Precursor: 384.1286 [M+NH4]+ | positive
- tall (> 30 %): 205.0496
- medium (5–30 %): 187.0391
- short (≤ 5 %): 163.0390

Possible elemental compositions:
C10H19Cl2F3N6O (-0.5 ppm), C17H18O9 (-0.8 ppm), C9H21F2N4O5PS (+2.6 ppm), C20H16FN2O2P (+3.9 ppm), C18H14N4O5 (-4.5 ppm); 70 CHNOPSFCl formulas within 5 ppm
What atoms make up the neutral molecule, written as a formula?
C17H18O9
Assigned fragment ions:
205.0496 C11H9O4+, 187.0391 C11H7O3+
Ontology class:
Organic oxygen compounds > Organooxygen compounds > Carbohydrates and carbohydrate conjugates
Substructures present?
carboxylic acid, alcohol, glycoside, benzene ring, furan
Can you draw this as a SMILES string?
O=C(O)C=Cc1ccc2occc2c1OC1OC(CO)C(O)C(O)C1O
Which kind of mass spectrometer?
Orbitrap ID-X
Collision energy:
NCE 15
